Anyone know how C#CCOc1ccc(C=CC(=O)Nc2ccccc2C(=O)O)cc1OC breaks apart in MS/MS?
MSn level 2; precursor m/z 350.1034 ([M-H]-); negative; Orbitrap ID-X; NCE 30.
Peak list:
high: 238.0869,266.0815,311.0789
mid: 136.0404,239.0948,252.0659,296.0554,310.0711
